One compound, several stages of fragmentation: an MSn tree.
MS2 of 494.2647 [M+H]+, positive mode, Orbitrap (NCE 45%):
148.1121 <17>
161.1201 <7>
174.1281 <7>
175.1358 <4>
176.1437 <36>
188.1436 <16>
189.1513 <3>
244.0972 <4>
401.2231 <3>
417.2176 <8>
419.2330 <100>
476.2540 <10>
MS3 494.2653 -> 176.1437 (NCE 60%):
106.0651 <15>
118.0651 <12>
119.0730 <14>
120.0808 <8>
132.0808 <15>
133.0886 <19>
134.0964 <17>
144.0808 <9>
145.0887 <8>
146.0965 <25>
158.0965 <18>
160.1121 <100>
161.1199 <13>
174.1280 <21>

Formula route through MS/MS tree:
C28H36N3O5+ -(C16H18N2O5)-> C12H18N+
{"formula": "C28H35N3O5", "class": "Organoheterocyclic compounds > Azaspirodecane derivatives", "name": "Paraherquamide", "smiles": "CN1C(=O)C23CC4C1(CN2CCC3(C)O)CC1(C(=O)Nc2c1ccc1c2OC=CC(C)(C)O1)C4(C)C", "main_family": "Trichocomaceae"}
